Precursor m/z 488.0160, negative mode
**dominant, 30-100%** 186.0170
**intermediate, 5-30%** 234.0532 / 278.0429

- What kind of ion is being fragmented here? [M+Cl]-
- Neutral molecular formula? C18H13F6NO4S
- What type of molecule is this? Benzene and substituted derivatives / Diphenylethers
- Which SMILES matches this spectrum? N#Cc1c(Oc2cccc(OS(=O)(=O)CCCC(F)(F)F)c2)cccc1C(F)(F)F
- Name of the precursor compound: BAY 59-3074
- Instrument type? Orbitrap ID-X
- Energy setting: NCE 60%
